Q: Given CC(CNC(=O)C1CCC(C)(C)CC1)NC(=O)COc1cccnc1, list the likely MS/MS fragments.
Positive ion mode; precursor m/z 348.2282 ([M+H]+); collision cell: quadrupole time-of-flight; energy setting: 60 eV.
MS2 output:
s (above 30% of base peak) | 69.0707 [C5H9+] / 84.0449 [C4H6NO+] / 96.0451 [C5H6NO+] / 99.0687 [C5H9NO+]
m (5-30%) | 78.0346 [C5H4N+] / 98.0844 [C5H10N2+] / 108.0450 [C6H6NO+] / 111.1171 [C8H15+] / 135.0556 [C7H7N2O+] / 193.0982 [C10H13N2O2+] / 195.1870 [C12H23N2+]
w (below 5%) | 136.0398 [C7H6NO2+]
